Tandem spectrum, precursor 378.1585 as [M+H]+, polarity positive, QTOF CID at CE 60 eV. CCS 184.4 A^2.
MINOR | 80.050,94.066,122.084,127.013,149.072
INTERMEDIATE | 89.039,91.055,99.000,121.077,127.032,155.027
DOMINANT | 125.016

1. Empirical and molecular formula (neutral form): C19H24ClN3O3
2. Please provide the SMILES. COc1ccc(Cl)cc1CN(C)C(=O)c1c2c(nn1C)C(C)OC(C)C2
